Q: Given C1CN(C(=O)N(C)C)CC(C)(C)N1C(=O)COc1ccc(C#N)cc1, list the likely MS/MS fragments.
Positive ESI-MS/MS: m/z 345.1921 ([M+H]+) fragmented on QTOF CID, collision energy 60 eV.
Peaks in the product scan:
{"mz_values": [72.0447, 77.0388, 82.0662, 84.0810, 85.0525, 87.0558, 94.0657, 96.0807, 102.0341, 104.0501, 108.0687, 108.0812, 116.0497, 123.0923, 124.0752, 130.0406, 132.0451, 137.1076, 141.1034, 144.0446], "intensity_values": [100, 6, 3, 2, 33, 3, 3, 7, 38, 7, 3, 3, 4, 14, 3, 4, 5, 22, 5, 5], "label": ["C3H6NO+", "C6H5+", "C5H8N+", "C5H10N+", "", "C3H7N2O+", "C6H8N+", "C6H10N+", "C7H4N+", "C7H6N+", "C6H8N2+", "C7H10N+", "C8H6N+", "C7H11N2+", "C7H10NO+", "", "C8H6NO+", "C8H13N2+", "C7H13N2O+", "C9H6NO+"]}
Ion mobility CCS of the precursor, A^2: 177.9
